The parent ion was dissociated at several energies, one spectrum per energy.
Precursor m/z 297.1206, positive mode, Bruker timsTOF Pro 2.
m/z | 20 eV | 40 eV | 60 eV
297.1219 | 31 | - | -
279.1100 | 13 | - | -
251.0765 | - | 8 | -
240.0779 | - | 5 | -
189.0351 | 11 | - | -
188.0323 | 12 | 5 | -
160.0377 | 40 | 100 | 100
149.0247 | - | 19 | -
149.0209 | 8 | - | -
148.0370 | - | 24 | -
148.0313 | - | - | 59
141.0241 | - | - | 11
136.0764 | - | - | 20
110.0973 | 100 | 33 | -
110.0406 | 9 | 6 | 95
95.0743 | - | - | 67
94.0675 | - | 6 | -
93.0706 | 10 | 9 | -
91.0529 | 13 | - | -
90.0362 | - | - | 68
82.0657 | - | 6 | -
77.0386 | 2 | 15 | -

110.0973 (C7H12N+) is most intense at low collision energy but is overtaken by 160.0377 (C7H5F3N+) at high collision energy.
1. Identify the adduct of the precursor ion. [M+H-NH3]+
2. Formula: C15H18F3N3O
3. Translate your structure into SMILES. NC1CC(NC(=O)Cc2cccc(C(F)(F)F)n2)C12CCC2
